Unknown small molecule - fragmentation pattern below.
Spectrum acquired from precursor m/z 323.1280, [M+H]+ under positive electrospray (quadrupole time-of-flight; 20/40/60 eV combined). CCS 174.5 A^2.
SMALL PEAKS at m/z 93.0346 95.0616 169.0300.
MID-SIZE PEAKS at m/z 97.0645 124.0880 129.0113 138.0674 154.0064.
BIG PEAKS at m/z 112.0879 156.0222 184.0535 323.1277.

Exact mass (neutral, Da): 322.1197
Precursor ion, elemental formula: C15H20ClN4O2+
What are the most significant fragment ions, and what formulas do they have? 184.0535 C9H11ClNO+, 156.0222 C7H7ClNO+, 154.0064 C7H5ClNO+, 129.0113 C6H6ClO+, 124.0880 C6H10N3+, 112.0879 C5H10N3+, 95.0616 C5H7N2+, 93.0346 C6H5O+
Ion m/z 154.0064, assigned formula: C7H5ClNO+
Write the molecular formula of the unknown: C15H19ClN4O2
Equivalents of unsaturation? 8
Proposed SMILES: CCOc1c(Cl)cccc1NCC(=O)Nc1cc(C)nn1C
Which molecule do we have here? 2-[(3-chloro-2-ethoxyphenyl)amino]-N-(1,3-dimethyl-1H-pyrazol-5-yl)acetamide
